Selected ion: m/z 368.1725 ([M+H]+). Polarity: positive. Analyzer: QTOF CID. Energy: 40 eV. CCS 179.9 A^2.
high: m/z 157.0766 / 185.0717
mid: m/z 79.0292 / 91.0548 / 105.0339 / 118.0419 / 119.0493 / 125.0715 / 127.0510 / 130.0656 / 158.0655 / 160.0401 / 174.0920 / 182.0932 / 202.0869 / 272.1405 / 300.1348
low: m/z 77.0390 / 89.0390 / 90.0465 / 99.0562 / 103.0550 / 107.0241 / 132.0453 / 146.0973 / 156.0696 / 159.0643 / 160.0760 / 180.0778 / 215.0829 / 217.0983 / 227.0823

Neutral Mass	367.1644
Precursor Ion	C19H22N5O3+
Fragments	272.1405 C15H18N3O2+, 185.0717 C11H9N2O+, 174.0920 C11H12NO+, 157.0766 C10H9N2+, 125.0715 C6H9N2O+, 118.0419 C6H4N3+, 105.0339 C7H5O+, 91.0548 C7H7+
Formula	C19H21N5O3
Smiles	c1(CC)nnc(C2CN(C(=O)c3ccc(Cn4cccn4)cc3)CCO2)o1
Name	2-(5-ethyl-1,3,4-oxadiazol-2-yl)-4-{4-[(1H-pyrazol-1-yl)methyl]benzoyl}morpholine
